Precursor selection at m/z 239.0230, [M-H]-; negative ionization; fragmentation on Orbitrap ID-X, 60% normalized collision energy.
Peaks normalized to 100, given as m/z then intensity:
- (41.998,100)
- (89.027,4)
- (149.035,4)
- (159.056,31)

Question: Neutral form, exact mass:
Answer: 240.0302
Question: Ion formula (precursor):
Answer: C10H8ClN2O3-
Question: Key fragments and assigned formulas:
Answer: 89.027 C6H3N-; 41.998 CNO-
Question: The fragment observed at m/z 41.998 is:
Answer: CNO-
Question: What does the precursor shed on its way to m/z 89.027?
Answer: C4H5ClNO3
Question: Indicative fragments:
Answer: 41.998 = cyanate
Question: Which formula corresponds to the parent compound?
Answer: C10H9ClN2O3
Question: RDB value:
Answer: 7
Question: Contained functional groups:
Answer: carboxylic acid, urea, benzene ring, aryl chloride
Question: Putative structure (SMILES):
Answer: O=C(O)c1ccc(Cl)c(N2CCNC2=O)c1
Question: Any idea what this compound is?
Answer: 4-chloro-3-(2-oxoimidazolidin-1-yl)benzoic acid
